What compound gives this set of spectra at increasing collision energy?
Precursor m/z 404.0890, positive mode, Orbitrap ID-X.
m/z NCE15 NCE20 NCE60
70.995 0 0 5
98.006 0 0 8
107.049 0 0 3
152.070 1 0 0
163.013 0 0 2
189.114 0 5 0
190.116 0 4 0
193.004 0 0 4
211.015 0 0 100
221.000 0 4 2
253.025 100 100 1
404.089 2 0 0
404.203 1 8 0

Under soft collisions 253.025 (C8H8F3N2O2S+) leads; under hard collisions 211.015 (C6H6F3N2OS+) leads.
{"adduct": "[M+H]+", "formula": "C16H16F3N3O4S", "smiles": "COC(=O)C(NC(=O)COc1ccccc1)(Nc1nc(C)cs1)C(F)(F)F"}
